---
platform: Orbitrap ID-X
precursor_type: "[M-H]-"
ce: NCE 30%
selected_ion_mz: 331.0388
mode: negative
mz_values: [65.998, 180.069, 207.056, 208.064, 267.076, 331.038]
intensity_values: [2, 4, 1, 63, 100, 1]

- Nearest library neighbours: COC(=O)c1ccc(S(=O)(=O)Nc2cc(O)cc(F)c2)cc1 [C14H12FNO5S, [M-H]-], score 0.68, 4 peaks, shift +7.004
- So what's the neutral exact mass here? 332.0467
- Formulas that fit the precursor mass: C10H19Cl2N2O4P (+0.4 ppm), C15H12N2O5S (-1.9 ppm), C23H8O3 (-3.8 ppm); 53 CHNOPSFCl formulas within 5 ppm
- What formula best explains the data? C15H12N2O5S
- Notes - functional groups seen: ester, methoxy, nitrile, sulfonamide, benzene ring, furan
- Output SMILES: COC(=O)C(C#N)=Cc1ccc(-c2ccc(S(N)(=O)=O)cc2)o1
